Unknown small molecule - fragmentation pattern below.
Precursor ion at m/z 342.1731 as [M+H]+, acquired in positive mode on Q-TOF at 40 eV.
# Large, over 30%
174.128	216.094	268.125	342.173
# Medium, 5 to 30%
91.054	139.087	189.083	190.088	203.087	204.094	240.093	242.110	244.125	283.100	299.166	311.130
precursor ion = C18H21FN5O+
fragments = 311.130 C17H16FN4O+; 299.166 C17H20FN4+; 268.125 C16H15FN3+; 244.125 C14H15FN3+; 240.093 C14H11FN3+; 216.094 C12H11FN3+; 204.094 C11H11FN3+; 189.083 C11H10FN2+
neutral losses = CH5N (methylamine) to 311.130, CHNO (isocyanic acid) to 299.166
formula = C18H20FN5O
smiles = Cc1cc(-c2cccc(F)c2)nnc1N1CCC2C(C1)NC(=O)N2C
